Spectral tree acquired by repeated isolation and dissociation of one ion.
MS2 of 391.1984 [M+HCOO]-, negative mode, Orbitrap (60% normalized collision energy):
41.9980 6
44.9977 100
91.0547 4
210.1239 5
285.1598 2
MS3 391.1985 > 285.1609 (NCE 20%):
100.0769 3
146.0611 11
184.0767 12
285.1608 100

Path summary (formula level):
C19H27N4O5- -(C2H6N2O3)-> C17H21N2O2-
Question: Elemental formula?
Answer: C18H26N4O3
Question: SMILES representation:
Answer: NC(=O)NC(Cc1ccccc1)C(=O)NCC1CN2CCCC2CO1
